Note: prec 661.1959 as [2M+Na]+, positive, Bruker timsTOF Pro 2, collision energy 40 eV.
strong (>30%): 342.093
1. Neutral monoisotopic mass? 319.1031
2. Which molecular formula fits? C14H16F3NO4
